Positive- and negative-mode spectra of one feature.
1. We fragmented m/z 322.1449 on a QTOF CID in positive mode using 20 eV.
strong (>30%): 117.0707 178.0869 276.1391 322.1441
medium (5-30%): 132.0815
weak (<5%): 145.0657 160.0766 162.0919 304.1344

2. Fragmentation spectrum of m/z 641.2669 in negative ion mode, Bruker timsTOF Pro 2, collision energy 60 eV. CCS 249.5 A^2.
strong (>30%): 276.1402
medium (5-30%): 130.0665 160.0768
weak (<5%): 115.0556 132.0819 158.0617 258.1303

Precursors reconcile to 321.1376 from 322.1449 as [M+H]+; 321.1371 from 641.2669 as [2M-H]-.
FORMULA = C20H19NO3
FRAGMENTS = from the [M+H]+ precursor, 276.1391 C19H18NO+; 178.0869 C10H12NO2+; 145.0657 C10H9O+; 132.0815 C9H10N+; 117.0707 C9H9+
SMILES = O=C(O)C1CN(C(=O)C2Cc3ccccc3C2)Cc2ccccc21
